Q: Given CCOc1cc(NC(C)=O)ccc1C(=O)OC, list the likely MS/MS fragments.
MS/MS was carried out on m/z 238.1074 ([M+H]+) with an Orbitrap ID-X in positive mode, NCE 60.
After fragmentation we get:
136.039 100 C7H6NO2+
80.049 19
136.076 17 C8H10NO+
108.044 7
137.023 7
164.071 6 C9H10NO2+
146.060 5 C9H8NO+
91.054 4 C7H7+
